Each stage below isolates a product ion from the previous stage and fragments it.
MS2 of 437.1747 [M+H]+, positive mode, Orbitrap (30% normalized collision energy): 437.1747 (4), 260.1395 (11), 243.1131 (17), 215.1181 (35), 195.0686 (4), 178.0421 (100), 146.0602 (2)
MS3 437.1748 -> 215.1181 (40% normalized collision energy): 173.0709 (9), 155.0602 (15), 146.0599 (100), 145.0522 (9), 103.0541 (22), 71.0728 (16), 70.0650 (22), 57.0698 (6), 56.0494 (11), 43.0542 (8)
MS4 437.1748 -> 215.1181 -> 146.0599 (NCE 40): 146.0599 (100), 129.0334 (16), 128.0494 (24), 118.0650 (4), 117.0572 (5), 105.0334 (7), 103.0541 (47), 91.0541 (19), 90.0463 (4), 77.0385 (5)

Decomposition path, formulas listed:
C24H26ClN4O2+ -(C11H11ClN2O)-> C13H15N2O+
Formula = C24H25ClN4O2
Class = Organoheterocyclic compounds > Diazanaphthalenes > Benzodiazines
Smiles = CC(C)Cn1nc(CC(=O)NCCc2c[nH]c3ccc(Cl)cc23)c2ccccc2c1=O
